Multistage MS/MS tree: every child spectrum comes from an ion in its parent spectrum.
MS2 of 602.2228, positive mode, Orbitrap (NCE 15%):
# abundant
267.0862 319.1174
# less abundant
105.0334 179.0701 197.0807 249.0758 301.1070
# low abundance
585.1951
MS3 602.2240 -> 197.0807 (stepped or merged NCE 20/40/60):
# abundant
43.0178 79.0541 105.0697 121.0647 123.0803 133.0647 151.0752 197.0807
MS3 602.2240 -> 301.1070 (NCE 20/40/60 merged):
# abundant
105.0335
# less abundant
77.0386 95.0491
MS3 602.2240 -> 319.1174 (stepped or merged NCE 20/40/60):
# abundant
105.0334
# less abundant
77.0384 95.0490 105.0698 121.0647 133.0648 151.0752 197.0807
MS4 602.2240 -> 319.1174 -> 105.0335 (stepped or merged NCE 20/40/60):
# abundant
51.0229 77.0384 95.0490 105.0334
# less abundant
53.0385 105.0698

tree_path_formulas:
C30H36NO12+ -(C20H23NO8)-> C10H13O4+
C30H36NO12+ -(C13H19NO7)-> C17H17O5+
C30H36NO12+ -(C13H17NO6)-> C17H19O6+ -(C10H14O5)-> C7H5O+
Adduct: [M+NH4]+
Formula: C30H32O12
Class: Lipids and lipid-like molecules / Prenol lipids
Smiles: CC12CC(O)C3CC1(OC1OC(COC(=O)c4ccccc4)C(O)C(O)C1O)C3(COC(=O)c1ccccc1)C(=O)O2
Name: Benzoylalbiflorin
